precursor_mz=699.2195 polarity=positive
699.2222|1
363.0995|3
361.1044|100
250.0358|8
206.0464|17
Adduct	[2M+Na]+
Neutral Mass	338.1146
Formula	C15H19ClN4O3
Rdbe	8
Instrument	Bruker timsTOF Pro 2
Collision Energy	20/40/60 eV combined
Ccs	263.9
